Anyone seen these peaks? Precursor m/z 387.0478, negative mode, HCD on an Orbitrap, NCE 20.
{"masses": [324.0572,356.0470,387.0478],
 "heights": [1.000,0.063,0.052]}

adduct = [M-H]-
formula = C18H16N2O4S2
fragments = 324.0572 C17H12N2O3S-
smiles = C[S+]([O-])Cc1cccc(C(=O)NS(=O)(=O)c2cccc3ncccc23)c1
